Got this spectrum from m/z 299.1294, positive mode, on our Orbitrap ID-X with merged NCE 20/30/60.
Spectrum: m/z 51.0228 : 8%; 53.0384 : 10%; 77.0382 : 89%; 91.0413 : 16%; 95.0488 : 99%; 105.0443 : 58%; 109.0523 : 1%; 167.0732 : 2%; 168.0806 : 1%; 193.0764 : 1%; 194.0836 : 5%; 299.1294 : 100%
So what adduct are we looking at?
[M]+
Formula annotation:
C19H15N4+
Precursor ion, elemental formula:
C19H15N4+
For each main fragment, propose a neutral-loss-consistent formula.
77.0382 C6H5+
Which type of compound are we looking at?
Azoles / Tetrazoles
Top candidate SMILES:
n1c(-c2ccccc2)nn(-c2ccccc2)[n+]1-c1ccccc1
Library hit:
Triphenyltetrazolium
